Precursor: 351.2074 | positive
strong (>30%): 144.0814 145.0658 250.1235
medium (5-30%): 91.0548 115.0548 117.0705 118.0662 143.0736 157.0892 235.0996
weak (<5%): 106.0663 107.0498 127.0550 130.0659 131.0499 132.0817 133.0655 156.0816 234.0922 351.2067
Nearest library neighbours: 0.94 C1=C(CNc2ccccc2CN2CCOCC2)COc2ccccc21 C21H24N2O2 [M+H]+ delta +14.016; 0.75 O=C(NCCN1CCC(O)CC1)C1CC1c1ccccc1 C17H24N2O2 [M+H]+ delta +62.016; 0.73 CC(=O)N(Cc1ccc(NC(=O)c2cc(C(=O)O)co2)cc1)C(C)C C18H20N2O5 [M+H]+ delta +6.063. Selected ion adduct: [M+H]+. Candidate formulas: C9H25F3N8O3 (-0.1 ppm), C17H29F3N2S (-0.7 ppm), C22H26N2O2 (+2.0 ppm), C17H26F4N2O (+5.7 ppm), C19H30N2O2S (-7.6 ppm); 33 CHNOPSFCl formulas within 10 ppm. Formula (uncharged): C22H26N2O2. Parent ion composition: C22H27N2O2+. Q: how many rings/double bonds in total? 11. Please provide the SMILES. OC1CCN(Cc2ccccc2NCC2=Cc3ccccc3OC2)CC1. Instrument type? Bruker timsTOF Pro 2. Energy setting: 20/40/60 eV combined. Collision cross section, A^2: 181.0.
